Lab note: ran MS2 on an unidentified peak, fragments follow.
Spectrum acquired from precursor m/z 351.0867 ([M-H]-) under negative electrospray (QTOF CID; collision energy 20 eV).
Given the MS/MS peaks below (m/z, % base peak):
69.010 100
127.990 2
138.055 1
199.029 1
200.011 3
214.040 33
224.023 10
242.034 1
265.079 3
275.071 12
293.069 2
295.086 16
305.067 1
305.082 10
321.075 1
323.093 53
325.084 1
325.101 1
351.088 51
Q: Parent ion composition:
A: C15H16ClN4O4-
Q: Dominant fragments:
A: 323.093 C14H16ClN4O3-, 275.071 C13H12ClN4O-, 69.010 C2HN2O-
Q: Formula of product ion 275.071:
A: C13H12ClN4O-
Q: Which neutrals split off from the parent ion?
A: CO (carbon monoxide) to 323.093
Q: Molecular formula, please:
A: C15H17ClN4O4
Q: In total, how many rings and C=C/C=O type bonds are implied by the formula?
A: 9
Q: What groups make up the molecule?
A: amide; pyridine; aryl chloride
Q: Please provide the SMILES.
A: CCOc1ncc(C(=O)NC2(c3ncon3)CCOCC2)cc1Cl
